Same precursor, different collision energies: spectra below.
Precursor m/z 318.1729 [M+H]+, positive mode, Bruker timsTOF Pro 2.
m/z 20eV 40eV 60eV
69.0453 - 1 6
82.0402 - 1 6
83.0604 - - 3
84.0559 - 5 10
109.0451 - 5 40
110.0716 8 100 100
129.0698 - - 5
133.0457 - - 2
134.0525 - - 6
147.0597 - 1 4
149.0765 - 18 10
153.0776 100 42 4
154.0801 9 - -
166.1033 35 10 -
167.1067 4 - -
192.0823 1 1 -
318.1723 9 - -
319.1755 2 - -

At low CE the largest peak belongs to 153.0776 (C6H9N4O+); by high CE, 110.0716 (C5H8N3+) is largest.
1. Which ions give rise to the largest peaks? 166.1033 C10H13FN+; 153.0776 C6H9N4O+; 149.0765 C10H10F+; 110.0716 C5H8N3+; 109.0451 C7H6F+
2. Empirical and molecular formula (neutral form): C16H20FN5O
3. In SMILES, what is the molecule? CC(NC(=O)N1CCC(c2cccc(F)c2)C1)c1nncn1C
